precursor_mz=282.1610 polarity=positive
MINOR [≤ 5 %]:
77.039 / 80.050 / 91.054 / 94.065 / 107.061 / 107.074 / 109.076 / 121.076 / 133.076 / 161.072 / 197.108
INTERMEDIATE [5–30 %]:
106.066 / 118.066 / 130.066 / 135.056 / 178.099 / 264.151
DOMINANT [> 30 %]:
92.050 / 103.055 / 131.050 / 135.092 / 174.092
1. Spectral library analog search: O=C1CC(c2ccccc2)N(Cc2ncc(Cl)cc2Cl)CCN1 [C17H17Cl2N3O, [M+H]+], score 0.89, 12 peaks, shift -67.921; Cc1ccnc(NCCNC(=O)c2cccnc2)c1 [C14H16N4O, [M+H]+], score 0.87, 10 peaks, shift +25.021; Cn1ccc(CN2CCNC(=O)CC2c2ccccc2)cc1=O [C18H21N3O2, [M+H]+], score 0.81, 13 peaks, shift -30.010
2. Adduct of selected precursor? [M+H]+
3. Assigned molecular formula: C17H19N3O
4. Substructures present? lactam; tertiary amine; benzene ring; pyridine
5. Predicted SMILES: O=C1CC(c2ccccc2)N(Cc2ccccn2)CCN1
6. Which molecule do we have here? 7-phenyl-1-[(pyridin-2-yl)methyl]-1,4-diazepan-5-one
7. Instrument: Bruker timsTOF Pro 2
8. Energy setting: 40 eV
